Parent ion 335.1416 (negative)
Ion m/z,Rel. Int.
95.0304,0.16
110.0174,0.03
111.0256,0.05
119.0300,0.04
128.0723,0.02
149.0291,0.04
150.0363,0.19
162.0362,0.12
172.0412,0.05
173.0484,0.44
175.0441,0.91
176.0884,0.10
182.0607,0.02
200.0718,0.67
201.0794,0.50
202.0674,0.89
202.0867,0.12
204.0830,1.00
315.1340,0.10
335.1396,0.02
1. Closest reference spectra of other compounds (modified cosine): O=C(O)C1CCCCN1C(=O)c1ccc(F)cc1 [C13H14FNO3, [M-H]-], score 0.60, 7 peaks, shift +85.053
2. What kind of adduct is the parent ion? [M-H]-
3. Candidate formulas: C17H21FN2O4 (+1.0 ppm), C13H26ClN4O2P (+2.0 ppm), C13H20N8OS (+2.4 ppm); 51 CHNOPSFCl formulas within 10 ppm
4. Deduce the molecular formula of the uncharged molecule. C17H21FN2O4
5. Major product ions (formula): 204.0830 C12H11FNO-; 202.0674 C12H9FNO-; 201.0794 C12H11NO2-; 200.0718 C12H10NO2-; 175.0441 C10H6FNO-
6. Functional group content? amide; phenol; benzene ring; piperidine; morpholine; aryl fluoride
7. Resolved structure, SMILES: O=C(C1CCCCN1C(=O)c1c(O)cccc1F)N1CCOCC1
8. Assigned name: 3-fluoro-2-[2-(morpholine-4-carbonyl)piperidine-1-carbonyl]phenol
9. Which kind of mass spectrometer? Bruker timsTOF Pro 2
10. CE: 40 eV
11. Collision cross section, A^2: 174.1
